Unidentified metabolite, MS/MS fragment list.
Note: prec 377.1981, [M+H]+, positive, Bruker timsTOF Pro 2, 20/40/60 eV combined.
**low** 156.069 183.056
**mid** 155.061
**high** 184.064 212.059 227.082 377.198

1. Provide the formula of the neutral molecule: C22H24N4O2
2. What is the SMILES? COc1ccccc1Nc1ncccc1C(=O)N1CCC(n2cccc2)CC1
